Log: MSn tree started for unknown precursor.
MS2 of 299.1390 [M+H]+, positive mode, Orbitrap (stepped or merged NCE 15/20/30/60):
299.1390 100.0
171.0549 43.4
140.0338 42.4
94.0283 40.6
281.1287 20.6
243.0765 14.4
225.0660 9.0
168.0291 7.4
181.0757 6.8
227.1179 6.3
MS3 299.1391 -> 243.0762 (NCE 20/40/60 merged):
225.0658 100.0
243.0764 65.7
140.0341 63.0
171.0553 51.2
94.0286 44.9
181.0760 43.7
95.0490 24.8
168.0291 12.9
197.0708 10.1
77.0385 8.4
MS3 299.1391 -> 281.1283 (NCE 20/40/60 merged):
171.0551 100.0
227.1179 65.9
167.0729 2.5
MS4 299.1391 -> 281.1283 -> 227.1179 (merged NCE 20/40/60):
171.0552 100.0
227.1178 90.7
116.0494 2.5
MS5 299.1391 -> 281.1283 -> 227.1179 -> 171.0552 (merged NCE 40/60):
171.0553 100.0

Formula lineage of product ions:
C17H19N2O3+ -(C4H8)-> C13H11N2O3+
C17H19N2O3+ -(H2O)-> C17H17N2O2+ -(C3H2O)-> C14H15N2O+ -(C4H8)-> C10H7N2O+
Q: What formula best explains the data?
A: C17H18N2O3
Q: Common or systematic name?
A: 6-[butyl(phenyl)carbamoyl]pyridine-2-carboxylic acid
Q: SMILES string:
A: CCCCN(C(=O)c1cccc(C(=O)O)n1)c1ccccc1
